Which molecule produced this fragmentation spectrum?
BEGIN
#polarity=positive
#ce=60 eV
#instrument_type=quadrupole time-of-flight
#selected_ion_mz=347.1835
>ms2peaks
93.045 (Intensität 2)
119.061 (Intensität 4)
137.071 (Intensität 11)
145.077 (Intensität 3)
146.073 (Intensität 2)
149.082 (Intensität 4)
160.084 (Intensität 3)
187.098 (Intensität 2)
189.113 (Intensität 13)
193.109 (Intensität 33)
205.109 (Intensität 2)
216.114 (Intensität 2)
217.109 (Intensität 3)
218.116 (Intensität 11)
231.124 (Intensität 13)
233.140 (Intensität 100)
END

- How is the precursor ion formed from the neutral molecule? [M+H]+
- So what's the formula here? C16H22N6O3
- Any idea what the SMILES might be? C1COCCN1c1cc(N2CC(O)C(Oc3cnn(C)c3)C2)ncn1
- What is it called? (3R,4R)-4-[(1-methyl-1H-pyrazol-4-yl)oxy]-1-[6-(morpholin-4-yl)pyrimidin-4-yl]pyrrolidin-3-ol
